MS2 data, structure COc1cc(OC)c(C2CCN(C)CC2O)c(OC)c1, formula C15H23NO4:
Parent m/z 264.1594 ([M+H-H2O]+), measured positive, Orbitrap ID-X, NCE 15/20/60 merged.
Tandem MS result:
strong: 44.0493 [C2H6N+], 221.1174 [C13H17O3+], 264.1597 [C15H22NO3+], 70.0649 [C4H8N+]
medium: 42.0336 [C2H4N+], 169.0855 [C9H13O3+]
weak: 181.0859 [C10H13O3+], 215.0706
